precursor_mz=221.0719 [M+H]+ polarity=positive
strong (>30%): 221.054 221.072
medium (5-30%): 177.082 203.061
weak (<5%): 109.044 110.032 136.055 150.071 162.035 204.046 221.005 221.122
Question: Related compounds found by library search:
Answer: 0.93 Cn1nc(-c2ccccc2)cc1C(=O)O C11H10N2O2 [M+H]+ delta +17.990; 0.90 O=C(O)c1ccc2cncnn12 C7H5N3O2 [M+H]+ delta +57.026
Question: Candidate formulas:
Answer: C11H9FN2O2 (-0.8 ppm), C8H13ClF4 (+2.0 ppm), C12H13O2P (-3.1 ppm), C13H13ClO (-3.9 ppm); 6 CHNOPSFCl formulas within 5 ppm
Question: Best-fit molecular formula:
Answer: C11H9FN2O2
Question: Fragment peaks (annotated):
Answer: 203.061 C11H8FN2O+, 177.082 C10H10FN2+
Question: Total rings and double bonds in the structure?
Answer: 8
Question: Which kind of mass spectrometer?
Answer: Orbitrap ID-X
Question: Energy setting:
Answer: 20% (normalized)
